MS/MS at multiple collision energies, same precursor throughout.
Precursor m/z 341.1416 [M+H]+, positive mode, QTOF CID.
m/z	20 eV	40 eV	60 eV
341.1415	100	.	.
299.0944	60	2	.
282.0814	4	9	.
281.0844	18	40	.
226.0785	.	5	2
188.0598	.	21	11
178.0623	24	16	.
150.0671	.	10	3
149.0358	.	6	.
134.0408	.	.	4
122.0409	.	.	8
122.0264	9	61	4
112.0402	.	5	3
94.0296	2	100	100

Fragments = 299.0944 C15H12FN4O2+, 281.0844 C15H10FN4O+
Formula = C18H17FN4O2
Name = N-[1-(2-fluorophenyl)-1H-pyrazol-4-yl]-6-(propan-2-yloxy)pyridine-2-carboxamide
Smiles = CC(C)Oc1cccc(C(=O)Nc2cnn(-c3ccccc3F)c2)n1
